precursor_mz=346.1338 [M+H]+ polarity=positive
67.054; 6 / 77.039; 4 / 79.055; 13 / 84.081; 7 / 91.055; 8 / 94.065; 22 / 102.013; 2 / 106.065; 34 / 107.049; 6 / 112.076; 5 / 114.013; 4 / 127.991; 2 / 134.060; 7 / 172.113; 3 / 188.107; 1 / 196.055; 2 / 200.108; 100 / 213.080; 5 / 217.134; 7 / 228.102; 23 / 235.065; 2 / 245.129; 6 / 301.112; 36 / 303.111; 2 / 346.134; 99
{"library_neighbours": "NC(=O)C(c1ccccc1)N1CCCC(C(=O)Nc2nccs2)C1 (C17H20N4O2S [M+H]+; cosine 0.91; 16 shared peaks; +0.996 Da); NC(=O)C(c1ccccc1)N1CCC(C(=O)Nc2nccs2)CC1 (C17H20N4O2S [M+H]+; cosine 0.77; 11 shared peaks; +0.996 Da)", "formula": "C16H19N5O2S", "precursor_ion": "C16H20N5O2S+", "diagnostic_ions": "91.055 = benzyl/tropylium, 84.081 = tetrahydropyridinium (piperidine type)", "smiles": "N(C(=O)C1CCCN(C(C(N)=O)c2ccccc2)C1)c1nncs1", "name": "1-[carbamoyl(phenyl)methyl]-N-(1,3,4-thiadiazol-2-yl)piperidine-3-carboxamide", "instrument": "Bruker timsTOF Pro 2", "collision_energy": "stepped 20/40/60 eV", "ccs": "177.4"}
